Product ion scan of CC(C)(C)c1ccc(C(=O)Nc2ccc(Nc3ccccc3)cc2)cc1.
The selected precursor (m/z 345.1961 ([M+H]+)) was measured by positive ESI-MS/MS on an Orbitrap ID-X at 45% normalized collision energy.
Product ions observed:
strong (>30%): 161.0962
medium (5-30%): 345.1961 183.0919
weak (<5%): 268.1575 105.0335 57.0699
